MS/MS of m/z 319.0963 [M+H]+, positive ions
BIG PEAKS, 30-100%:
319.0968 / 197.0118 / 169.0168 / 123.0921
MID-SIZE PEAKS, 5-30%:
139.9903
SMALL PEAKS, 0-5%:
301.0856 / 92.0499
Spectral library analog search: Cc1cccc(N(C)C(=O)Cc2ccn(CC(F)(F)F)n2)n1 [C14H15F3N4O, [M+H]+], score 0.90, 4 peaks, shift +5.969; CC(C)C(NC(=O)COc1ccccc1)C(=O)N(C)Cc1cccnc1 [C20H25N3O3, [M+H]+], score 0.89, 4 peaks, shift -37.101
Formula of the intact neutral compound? C15H15ClN4O2
Interpreted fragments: 197.0118 C8H6ClN2O2+, 169.0168 C7H6ClN2O+, 139.9903 C6H3ClNO+, 123.0921 C7H11N2+
Substructures: amide, pyridine, aryl chloride
What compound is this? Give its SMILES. CN(Cc1ccncc1)C(=O)CNC(=O)c1ccc(Cl)cn1
Instrument: Bruker timsTOF Pro 2
Collision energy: 20 eV
CCS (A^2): 176.0
